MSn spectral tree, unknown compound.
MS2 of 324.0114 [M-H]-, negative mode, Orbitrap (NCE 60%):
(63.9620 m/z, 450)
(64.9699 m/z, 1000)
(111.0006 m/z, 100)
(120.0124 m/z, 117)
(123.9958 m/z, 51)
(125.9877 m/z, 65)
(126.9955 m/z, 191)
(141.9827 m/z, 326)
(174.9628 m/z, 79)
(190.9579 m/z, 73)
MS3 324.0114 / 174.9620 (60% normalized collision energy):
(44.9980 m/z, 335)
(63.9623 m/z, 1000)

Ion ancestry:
C11H12ClFNO5S-, minus C5H8FNO3 gives C6H4ClO2S-
1. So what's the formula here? C11H13ClFNO5S
2. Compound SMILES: COc1c(C(=O)O)cc(Cl)cc1S(=O)(=O)NCCCF
